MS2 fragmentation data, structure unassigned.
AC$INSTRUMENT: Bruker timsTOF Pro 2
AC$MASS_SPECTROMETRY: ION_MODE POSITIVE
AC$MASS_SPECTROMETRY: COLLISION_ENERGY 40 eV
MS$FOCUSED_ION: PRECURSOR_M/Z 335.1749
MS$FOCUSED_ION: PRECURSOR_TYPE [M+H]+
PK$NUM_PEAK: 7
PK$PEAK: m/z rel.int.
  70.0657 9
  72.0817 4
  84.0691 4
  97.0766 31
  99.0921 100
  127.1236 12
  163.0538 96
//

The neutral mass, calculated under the [M+H]+ assumption, is 335.1749 - 1.0073 = 334.1676 Da.
At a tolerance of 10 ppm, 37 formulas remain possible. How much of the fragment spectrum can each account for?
C11H20F2N8O2 -0.3 ppm, 100%
C13H26N4O4S +0.4 ppm, 100%
C21H22N2O2 -1.5 ppm, 100%
C17H18N8 +6.5 ppm, 100%
On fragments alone C13H26N4O4S and C17H18N8 are a draw. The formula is C13H26N4O4S (+0.4 ppm, RDBE 3).
Diagnostic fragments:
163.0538 C5H11N2O2S+, loss of C8H16N2O2
127.1236 C7H15N2+, loss of C6H12N2O4S
99.0921 C5H11N2+, loss of C8H16N2O4S
97.0766 C5H9N2+, loss of C8H18N2O4S
84.0691 C4H8N2+, loss of C9H19N2O4S
72.0817 C4H10N+, loss of C9H17N3O4S
70.0657 C4H8N+, loss of C9H19N3O4S
Substructure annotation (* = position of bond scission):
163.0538 *S(=O)(=O)N1CCN(C)CC1
127.1236 *C(CC)N1CCN(*)CC1
99.0921 *N1CCN(C)CC1
97.0766 *N1CCN(C)CC1
Verdict: CCC(C(=O)O)N1CCN(S(=O)(=O)N2CCN(C)CC2)CC1 (formula C13H26N4O4S).
